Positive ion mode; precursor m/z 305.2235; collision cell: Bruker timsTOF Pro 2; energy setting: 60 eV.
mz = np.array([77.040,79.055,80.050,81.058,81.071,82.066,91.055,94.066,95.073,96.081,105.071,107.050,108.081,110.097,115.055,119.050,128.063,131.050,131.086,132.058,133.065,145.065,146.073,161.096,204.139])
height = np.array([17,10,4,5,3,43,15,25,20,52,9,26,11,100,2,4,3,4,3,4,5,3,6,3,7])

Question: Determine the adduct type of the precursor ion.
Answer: [M+H]+
Question: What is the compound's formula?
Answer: C18H28N2O2
Question: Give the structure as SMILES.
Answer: c1cccc(OCC2CCN(CCC(=O)NC(C)C)CC2)c1
